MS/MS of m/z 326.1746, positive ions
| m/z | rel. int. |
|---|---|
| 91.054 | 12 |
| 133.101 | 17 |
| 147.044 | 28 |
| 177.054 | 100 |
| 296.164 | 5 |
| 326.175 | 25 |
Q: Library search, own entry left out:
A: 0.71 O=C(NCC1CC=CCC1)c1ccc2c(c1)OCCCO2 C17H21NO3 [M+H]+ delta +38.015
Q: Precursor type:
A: [M+H]+
Q: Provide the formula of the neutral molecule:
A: C20H23NO3
Q: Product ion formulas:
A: 296.164 C19H22NO2+, 177.054 C10H9O3+, 147.044 C9H7O2+, 133.101 C10H13+, 91.054 C7H7+
Q: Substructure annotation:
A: amide, alcohol, benzene ring
Q: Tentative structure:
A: CCc1ccc(CCNC(=O)c2ccc(C3(O)COC3)cc2)cc1
Q: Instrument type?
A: Orbitrap ID-X
Q: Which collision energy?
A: NCE 20
